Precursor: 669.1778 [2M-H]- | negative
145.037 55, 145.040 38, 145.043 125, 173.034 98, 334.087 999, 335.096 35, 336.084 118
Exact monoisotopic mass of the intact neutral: 335.0940
Give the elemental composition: C15H17N3O4S
Structure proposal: O=C(Cn1c(=O)[nH]c2ccccc21)N1CC2CCS(=O)(=O)C2C1
Instrument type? Bruker timsTOF Pro 2
CE: 20/40/60 eV combined
Collision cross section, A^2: 239.5
